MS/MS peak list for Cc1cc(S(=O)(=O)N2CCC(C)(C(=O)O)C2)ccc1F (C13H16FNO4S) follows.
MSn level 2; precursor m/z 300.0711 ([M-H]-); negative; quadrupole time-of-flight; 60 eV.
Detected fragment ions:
63.9615(0.04) O2S-,109.0463(1.00) C7H6F-,124.0565(0.10),125.0392(0.03),173.0082(0.34) C7H6FO2S-,188.0188(0.06) C7H7FNO2S-
CCS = 161.3
